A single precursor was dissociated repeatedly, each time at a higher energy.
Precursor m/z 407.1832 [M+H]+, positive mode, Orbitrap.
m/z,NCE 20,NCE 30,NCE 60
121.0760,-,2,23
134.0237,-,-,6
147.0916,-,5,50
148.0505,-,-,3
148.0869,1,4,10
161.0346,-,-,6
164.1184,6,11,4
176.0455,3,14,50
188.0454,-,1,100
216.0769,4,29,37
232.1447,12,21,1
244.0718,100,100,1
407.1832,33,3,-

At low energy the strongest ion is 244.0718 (C12H10N3O3+), but at high energy 188.0454 (C9H6N3O2+) outgrows it.
Determine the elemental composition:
C21H22N6O3
Elucidated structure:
C(=O)(CCCn1ncn2c(cc3occc32)c1=O)N1CCN(c2ccccn2)CC1
Annotated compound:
7-{4-OXO-4-[4-(2-PYRIDYL)PIPERAZINO]BUTYL}FURO[2',3':4,5]PYRROLO[1,2-D][1,2,4]TRIAZIN-8(7H)-ONE
